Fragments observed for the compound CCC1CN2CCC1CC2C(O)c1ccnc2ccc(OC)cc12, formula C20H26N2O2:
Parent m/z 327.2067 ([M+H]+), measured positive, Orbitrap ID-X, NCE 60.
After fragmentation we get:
strong (>30%): 55.054 160.075 172.075
medium (5-30%): 67.054 82.065 84.080 110.096 155.072 173.083 184.075 186.091 198.091
